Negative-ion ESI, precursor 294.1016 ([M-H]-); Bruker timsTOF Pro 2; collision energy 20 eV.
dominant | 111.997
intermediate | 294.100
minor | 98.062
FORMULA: C14H18ClN3O2
FRAGMENTS: 111.997 C5H3ClN-
GROUPS: amide; lactam; pyridine; aryl chloride
SMILES: CC(CNC(=O)c1ccncc1Cl)N1CCCCC1=O
